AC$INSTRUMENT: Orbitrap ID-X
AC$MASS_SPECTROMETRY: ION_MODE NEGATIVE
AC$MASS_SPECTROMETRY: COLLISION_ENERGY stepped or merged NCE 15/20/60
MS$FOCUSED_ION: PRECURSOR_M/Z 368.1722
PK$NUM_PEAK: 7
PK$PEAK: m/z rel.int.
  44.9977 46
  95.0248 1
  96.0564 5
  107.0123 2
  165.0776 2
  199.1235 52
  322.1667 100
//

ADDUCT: [M+HCOO]-
FORMULA: C18H21N5O
PRECURSOR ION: C19H22N5O3-
NEUTRAL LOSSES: CH2O2 (formic acid from the adduct) to 322.1667
SMILES: CC1=Nc2ccccc2C12CCN(C(=O)Nc1cnn(C)c1)CC2
